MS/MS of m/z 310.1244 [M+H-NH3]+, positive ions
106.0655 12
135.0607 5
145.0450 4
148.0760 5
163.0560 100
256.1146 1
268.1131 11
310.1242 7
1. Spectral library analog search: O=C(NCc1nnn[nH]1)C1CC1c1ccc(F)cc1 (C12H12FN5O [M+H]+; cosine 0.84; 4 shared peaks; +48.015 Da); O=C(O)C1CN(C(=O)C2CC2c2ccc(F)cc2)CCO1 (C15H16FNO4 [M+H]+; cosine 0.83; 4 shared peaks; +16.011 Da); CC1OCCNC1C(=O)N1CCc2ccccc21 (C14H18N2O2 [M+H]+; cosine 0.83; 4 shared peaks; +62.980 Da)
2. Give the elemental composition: C19H19FN2O2
3. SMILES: NC(=O)CCN(C(=O)C1CC1c1cccc(F)c1)c1ccccc1
4. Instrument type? Bruker timsTOF Pro 2
5. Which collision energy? 20 eV
6. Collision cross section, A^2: 171.5
